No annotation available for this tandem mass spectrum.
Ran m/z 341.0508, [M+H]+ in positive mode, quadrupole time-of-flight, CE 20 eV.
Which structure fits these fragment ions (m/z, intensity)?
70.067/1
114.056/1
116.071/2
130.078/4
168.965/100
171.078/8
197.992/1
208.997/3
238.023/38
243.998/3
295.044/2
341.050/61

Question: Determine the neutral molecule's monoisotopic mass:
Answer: 340.0423
Question: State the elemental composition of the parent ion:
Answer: C14H18BrN2O3+
Question: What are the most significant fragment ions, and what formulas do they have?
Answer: 238.023 C11H13BrN+; 208.997 C10H10Br+; 171.078 C7H11N2O3+; 168.965 C7H6Br+; 130.078 C10H10+
Question: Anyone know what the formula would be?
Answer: C14H17BrN2O3
Question: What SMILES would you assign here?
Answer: O=C(O)CNC(=O)CN(Cc1cccc(Br)c1)C1CC1
